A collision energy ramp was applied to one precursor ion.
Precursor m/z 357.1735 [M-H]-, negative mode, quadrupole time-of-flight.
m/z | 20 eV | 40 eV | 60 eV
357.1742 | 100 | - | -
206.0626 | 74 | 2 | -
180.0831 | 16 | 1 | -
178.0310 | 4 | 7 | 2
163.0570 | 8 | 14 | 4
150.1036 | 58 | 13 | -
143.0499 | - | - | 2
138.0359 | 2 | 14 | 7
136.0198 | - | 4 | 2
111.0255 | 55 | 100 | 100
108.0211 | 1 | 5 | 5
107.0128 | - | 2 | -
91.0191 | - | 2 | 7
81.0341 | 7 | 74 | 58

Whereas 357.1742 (C19H22FN4O2-) is the most intense fragment under gentle conditions, 111.0255 (C6H4FO-) prevails under harsh ones.
Fragments	206.0626 C11H9FNO2-; 180.0831 C10H11FNO-; 163.0570 C10H8FO-; 150.1036 C8H12N3-; 138.0359 C7H5FNO-; 111.0255 C6H4FO-; 81.0341 C5H5O-
Formula	C19H23FN4O2
Smiles	CC(C1CC1)n1cc(NC(=O)NC2CCCOc3cc(F)ccc32)cn1
